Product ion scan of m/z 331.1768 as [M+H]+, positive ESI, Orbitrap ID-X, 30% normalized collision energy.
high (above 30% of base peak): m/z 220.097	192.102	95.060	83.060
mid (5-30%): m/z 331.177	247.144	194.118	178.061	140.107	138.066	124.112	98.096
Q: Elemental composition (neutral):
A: C17H22N4O3
Q: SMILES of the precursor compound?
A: n1cc(CNC(=O)N2CCc3cc(OC)c(OC)cc3C2)c(C)[nH]1
